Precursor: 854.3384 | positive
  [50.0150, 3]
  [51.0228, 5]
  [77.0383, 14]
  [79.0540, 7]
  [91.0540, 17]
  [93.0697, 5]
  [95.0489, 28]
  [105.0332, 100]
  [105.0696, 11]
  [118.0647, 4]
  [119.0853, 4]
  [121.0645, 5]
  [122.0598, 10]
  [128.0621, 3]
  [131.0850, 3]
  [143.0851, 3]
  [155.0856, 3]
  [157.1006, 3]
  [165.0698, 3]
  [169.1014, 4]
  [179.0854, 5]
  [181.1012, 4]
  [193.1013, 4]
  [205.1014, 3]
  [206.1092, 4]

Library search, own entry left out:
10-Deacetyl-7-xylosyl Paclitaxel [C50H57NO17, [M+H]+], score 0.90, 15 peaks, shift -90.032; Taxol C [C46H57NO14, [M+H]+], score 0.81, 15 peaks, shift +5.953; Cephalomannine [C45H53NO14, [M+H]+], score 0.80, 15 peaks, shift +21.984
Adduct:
[M+H]+
Enter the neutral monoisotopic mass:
853.3310
What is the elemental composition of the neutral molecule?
C47H51NO14
What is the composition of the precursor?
C47H52NO14+
Molecule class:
Prenol lipids / Diterpenoids
Functional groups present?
ester; amide; ketone; alcohol; benzene ring
Structure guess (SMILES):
CC(=O)OC1C(=O)C2(C)C(O)CC3OCC3(OC(C)=O)C2C(OC(=O)c2ccccc2)C2(O)CC(OC(=O)C(O)C(NC(=O)c3ccccc3)c3ccccc3)C(C)=C1C2(C)C
source_family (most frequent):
Taxaceae
Which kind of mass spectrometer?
Orbitrap ID-X
Energy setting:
60% (normalized)
